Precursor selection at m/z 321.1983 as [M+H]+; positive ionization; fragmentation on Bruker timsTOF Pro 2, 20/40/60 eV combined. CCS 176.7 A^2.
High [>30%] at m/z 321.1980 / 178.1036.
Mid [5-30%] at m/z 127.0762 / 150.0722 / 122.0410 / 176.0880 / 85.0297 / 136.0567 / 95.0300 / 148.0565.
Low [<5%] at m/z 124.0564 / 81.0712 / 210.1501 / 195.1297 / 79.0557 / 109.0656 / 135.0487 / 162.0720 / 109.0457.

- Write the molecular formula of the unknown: C18H25FN2O2
- Give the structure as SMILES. O=C(CCC1CCCO1)NC1CCCN(c2cccc(F)c2)C1
- Title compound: N-[1-(3-fluorophenyl)piperidin-3-yl]-3-(oxolan-2-yl)propanamide
